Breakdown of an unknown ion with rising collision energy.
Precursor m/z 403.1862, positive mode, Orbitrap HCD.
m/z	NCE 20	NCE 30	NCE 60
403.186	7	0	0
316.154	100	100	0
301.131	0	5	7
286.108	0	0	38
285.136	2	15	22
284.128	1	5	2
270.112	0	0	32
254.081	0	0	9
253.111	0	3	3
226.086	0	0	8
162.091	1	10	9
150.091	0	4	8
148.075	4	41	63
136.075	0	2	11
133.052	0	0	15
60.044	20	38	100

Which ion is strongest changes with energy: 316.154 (C18H22NO4+) at the low end, 60.044 (C2H6NO+) at the high end.
adduct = [M+H]+
fragments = 316.154 C18H22NO4+; 285.136 C17H19NO3+; 270.112 C16H16NO3+; 148.075 C9H10NO+; 133.052 C8H7NO+; 60.044 C2H6NO+
formula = C21H26N2O6
smiles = COc1ccc(C=Cc2cc(OC)c(OC)c(OC)c2)cc1NC(=O)C(N)CO
name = Ombrabulin
